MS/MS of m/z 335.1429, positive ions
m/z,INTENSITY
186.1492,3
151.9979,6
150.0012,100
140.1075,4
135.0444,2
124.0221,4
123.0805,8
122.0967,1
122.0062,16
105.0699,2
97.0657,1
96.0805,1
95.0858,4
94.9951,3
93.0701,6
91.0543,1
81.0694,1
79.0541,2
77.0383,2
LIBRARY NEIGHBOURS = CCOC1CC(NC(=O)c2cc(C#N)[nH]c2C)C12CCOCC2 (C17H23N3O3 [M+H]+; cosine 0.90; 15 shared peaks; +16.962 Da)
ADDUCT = [M+H]+
NEUTRAL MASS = 334.1351
FORMULA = C17H22N2O3S
SMILES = C1COCCC12C(NC(=O)c1cc3sccc3[nH]1)CC2OCC
INSTRUMENT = Bruker timsTOF Pro 2
COLLISION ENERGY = 40 eV
CCS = 180.5
